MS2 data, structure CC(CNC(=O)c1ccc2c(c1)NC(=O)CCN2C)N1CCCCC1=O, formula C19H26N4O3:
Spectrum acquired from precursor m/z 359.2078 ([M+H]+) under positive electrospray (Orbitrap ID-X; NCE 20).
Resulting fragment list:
> 30 %: 139.123 [C8H15N2+]; 203.082 [C11H11N2O2+] | 5–30 %: 140.107 [C8H14NO+]; 359.208 [C19H27N4O3+] | ≤ 5 %: 149.060; 183.113 [C9H15N2O2+]
